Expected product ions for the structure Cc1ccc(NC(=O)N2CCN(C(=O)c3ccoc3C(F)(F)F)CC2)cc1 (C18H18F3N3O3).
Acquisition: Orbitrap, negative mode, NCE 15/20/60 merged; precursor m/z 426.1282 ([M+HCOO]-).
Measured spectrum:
135.0057 / 100, 247.0694 / 99 "C10H10F3N2O2-"
380.1228 / 95 "C18H17F3N3O3-", 87.0047 / 21 "C4HF2-"
114.9996 / 13 "C5HF2O-", 41.9981 / 12 "CNO-"
44.9978 / 7, 111.0560 / 5 "C5H7N2O-"
